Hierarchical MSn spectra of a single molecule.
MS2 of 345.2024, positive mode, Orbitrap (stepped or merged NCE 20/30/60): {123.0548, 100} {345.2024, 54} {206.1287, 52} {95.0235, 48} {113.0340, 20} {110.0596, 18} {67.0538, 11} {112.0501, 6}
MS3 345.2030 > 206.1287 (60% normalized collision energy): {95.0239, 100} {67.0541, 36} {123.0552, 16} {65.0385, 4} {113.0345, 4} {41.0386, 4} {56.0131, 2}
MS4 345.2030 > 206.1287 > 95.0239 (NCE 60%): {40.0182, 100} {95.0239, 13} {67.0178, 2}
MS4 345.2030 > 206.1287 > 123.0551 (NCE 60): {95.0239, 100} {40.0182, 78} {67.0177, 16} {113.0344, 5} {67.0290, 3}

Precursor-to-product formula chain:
C17H25N6O2+ -(C6H9N3O)-> C11H16N3O+ -(C7H13N)-> C4H3N2O+
C17H25N6O2+ -(C6H9N3O)-> C11H16N3O+ -(C5H9N)-> C6H7N2O+
Precursor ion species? [M+H]+. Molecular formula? C17H24N6O2. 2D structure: CCOc1nccnc1NC1CCN(C(=O)c2ccnn2CC)CC1. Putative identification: 3-ETHOXY-N-[1-(1-ETHYL-1H-PYRAZOLE-5-CARBONYL)PIPERIDIN-4-YL]PYRAZIN-2-AMINE.
